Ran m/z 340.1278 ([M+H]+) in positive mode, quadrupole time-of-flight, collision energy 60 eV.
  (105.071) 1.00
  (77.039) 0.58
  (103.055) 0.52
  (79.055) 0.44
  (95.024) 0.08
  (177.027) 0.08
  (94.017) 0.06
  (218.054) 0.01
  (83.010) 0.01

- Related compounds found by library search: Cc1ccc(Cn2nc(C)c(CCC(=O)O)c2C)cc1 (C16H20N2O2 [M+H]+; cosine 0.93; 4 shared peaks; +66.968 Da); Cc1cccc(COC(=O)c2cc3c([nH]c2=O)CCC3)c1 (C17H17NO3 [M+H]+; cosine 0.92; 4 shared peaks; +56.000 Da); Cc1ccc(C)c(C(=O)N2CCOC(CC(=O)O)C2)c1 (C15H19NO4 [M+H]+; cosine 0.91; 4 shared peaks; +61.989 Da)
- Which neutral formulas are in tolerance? C16H16F3N3O2 (+3.1 ppm), C15H24ClF2NOS (-8.8 ppm), C9H21F4N5S2 (+9.1 ppm); 62 CHNOPSFCl formulas within 10 ppm
- Give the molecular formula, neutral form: C16H16F3N3O2
- Give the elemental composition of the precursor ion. C16H17F3N3O2+
- Peak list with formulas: 177.027 C6H4F3N2O+, 95.024 C4H3N2O+, 94.017 C4H2N2O+
- Index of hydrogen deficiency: 9
- Annotated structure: CN(CCc1ccccc1)C(=O)c1ccc(OCC(F)(F)F)nn1
- Putative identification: N-methyl-N-(2-phenylethyl)-6-(2,2,2-trifluoroethoxy)pyridazine-3-carboxamide
